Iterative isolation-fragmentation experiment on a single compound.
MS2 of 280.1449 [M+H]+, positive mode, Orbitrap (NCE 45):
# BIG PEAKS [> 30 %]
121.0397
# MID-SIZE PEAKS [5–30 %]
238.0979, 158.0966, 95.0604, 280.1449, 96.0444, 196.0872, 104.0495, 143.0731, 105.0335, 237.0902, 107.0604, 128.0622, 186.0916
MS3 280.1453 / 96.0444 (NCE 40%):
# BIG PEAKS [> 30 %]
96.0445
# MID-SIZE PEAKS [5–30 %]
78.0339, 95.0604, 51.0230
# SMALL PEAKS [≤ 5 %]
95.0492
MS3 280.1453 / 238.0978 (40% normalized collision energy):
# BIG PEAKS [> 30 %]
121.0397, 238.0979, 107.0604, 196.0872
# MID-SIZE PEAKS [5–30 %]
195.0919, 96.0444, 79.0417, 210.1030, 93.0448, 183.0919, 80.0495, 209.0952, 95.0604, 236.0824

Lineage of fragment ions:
C17H18N3O+, minus C3H6 gives C14H12N3O+
{"formula": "C17H17N3O", "smiles": "CCCc1c(-c2ccccc2)[nH]n(-c2ccccn2)c1=O"}
